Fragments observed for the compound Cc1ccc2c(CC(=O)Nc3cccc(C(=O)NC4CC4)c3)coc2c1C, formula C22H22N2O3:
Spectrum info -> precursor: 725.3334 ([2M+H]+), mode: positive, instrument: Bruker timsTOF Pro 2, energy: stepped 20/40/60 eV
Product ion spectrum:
146.0239;248 "C8H4NO2+"
250.1233;212 "C17H16NO+"
306.1128;999 "C19H16NO3+"
363.1709;834 "C22H23N2O3+"
Collision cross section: 266.0
